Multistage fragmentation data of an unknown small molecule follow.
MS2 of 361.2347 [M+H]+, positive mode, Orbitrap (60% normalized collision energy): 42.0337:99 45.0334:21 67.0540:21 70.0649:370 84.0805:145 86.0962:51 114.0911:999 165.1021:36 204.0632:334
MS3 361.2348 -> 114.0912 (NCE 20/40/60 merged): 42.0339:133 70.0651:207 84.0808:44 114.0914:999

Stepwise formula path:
C18H29N6O2+ -(C12H17N5O)-> C6H12NO+
Question: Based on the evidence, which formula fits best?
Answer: C18H28N6O2
Question: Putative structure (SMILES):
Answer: Cn1cc(C(=O)Nc2cnn(CCN3CCOCC3)c2)c(C(C)(C)C)n1
